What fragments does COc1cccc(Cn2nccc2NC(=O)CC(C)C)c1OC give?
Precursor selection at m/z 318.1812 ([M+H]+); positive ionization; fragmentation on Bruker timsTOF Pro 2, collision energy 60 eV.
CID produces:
77.0390	6
78.0464	3
91.0546	45
105.0341	3
106.0418	2
135.0444	100
136.0522	75
